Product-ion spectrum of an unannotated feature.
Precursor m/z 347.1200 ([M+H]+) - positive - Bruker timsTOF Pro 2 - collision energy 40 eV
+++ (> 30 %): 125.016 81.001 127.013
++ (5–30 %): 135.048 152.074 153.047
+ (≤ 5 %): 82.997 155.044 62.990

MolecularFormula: C15H23ClN2O3S. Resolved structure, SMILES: CCC(NC(=O)NC(C)CCS(C)(=O)=O)c1ccc(Cl)cc1.
